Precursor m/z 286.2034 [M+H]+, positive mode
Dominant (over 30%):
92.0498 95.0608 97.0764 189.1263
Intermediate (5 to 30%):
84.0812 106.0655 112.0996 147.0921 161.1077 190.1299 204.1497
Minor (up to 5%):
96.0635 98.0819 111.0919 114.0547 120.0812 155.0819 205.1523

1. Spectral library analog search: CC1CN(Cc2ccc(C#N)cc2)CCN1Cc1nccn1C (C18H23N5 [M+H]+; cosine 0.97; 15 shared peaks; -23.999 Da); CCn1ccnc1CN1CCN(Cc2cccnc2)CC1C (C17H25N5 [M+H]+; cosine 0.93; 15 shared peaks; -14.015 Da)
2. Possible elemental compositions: C16H23N5 (+2.7 ppm), C15H28ClN3 (-3.7 ppm), C10H25F2N5O2 (-5.3 ppm), C13H27N5S (-9.1 ppm); 6 CHNOPSFCl formulas within 10 ppm
3. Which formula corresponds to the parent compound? C16H23N5
4. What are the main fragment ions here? 189.1263 C11H15N3+, 95.0608 C5H7N2+, 92.0498 C6H6N+
5. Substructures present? tertiary amine; pyridine; piperazine; imidazole
6. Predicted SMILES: CC1CN(Cc2cccnc2)CCN1Cc1nccn1C
7. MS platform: Bruker timsTOF Pro 2
8. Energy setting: 40 eV
9. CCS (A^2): 166.3
